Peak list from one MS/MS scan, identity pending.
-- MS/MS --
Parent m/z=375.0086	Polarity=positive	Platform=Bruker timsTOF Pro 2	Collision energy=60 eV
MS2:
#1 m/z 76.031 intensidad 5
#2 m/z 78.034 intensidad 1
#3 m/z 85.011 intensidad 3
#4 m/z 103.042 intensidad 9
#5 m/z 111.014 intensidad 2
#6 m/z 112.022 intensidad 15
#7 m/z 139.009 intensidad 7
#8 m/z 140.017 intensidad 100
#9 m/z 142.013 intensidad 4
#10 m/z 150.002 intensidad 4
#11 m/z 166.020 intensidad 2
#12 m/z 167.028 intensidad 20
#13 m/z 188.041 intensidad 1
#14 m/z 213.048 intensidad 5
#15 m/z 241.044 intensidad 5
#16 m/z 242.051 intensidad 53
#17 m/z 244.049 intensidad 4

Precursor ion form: [M+H]+
Elemental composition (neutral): C14H9F3N2O3S2
SMILES: s1cc(C)c2ncnc(Oc3ccc(S(=O)(=O)C(F)(F)F)cc3)c12
